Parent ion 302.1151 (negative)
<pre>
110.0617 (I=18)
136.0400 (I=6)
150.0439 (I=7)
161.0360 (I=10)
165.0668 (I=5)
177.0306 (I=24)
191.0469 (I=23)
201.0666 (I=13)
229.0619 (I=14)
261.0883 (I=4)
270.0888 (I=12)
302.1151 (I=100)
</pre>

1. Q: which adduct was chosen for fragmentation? [M-H]-
2. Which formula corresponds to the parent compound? C15H17N3O4
3. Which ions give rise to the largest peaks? 191.0469 C9H7N2O3-; 177.0306 C8H5N2O3-; 110.0617 C6H8NO-
4. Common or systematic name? 3-[2-(3,5-dimethyl-1,2-oxazol-4-yl)acetamido]-4-methoxybenzamide
5. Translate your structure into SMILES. COc1ccc(C(N)=O)cc1NC(=O)Cc1c(C)noc1C
6. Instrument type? Bruker timsTOF Pro 2
7. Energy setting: 20 eV
8. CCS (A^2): 172.2
